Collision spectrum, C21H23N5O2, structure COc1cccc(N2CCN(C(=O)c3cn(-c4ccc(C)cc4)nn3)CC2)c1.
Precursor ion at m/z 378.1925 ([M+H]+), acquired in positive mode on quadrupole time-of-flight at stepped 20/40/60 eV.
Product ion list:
[
91.055,6%
117.058,8%
130.066,6%
131.073,3%
132.081,4%
134.061,3%
136.076,3%
150.092,3%
158.066,19%
160.077,100%
162.092,4%
191.119,17%
193.134,3%
217.098,10%
219.114,3%
243.114,3%
307.146,4%
322.193,2%
350.187,3%
378.194,12%
]
Ion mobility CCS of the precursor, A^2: 202.4
